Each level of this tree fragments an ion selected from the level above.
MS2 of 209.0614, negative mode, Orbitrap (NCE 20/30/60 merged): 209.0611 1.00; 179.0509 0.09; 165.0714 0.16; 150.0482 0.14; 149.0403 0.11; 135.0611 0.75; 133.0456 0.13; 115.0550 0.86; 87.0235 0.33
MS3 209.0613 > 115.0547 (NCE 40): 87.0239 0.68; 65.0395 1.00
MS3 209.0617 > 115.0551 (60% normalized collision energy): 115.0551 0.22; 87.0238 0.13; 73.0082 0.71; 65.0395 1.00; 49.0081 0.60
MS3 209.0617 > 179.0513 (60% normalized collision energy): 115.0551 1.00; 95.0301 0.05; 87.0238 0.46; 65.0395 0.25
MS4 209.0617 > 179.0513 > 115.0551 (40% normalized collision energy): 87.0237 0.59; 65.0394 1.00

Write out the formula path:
C11H10FO3- -(C2H3FO3)-> C9H7-
C11H10FO3- -(C2H3FO3)-> C9H7-
C11H10FO3- -(CH2O)-> C10H8FO2- -(CHFO2)-> C9H7-
1. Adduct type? [M-H]-
2. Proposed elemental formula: C11H11FO3
3. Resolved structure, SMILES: COc1cc(C2CC2C(=O)O)ccc1F
